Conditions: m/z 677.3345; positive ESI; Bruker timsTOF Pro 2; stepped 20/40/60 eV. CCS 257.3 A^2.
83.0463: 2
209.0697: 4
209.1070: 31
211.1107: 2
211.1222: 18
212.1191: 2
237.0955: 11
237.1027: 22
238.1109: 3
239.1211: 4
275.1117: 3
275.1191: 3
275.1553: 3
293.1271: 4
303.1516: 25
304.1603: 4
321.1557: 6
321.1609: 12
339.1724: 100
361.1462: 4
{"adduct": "[2M+H]+", "formula": "C20H22N2O3", "precursor_ion": "C40H45N4O6+", "smiles": "CCn1c2ccccc2c2cc(NC(=O)C(O)C3(O)CCC3)ccc21"}
